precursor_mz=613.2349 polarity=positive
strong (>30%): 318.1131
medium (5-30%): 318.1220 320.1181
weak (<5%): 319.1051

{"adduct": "[2M+Na]+", "formula": "C15H18FNO4", "instrument": "Bruker timsTOF Pro 2", "collision_energy": "40 eV", "ccs": "222.1"}
